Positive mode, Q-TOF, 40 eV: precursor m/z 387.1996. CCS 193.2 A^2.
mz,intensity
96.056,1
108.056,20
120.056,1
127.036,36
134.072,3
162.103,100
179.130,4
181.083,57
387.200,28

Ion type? [M+H]+
Molecular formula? C21H24F2N4O
Candidate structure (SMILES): O=C(NCC1CCCN1c1cccnn1)C1(c2cc(F)cc(F)c2)CCCC1
